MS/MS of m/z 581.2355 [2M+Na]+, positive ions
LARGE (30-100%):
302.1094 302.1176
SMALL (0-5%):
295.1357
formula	C13H17N3O4
instrument	Bruker timsTOF Pro 2
collision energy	20 eV
ccs	229.7
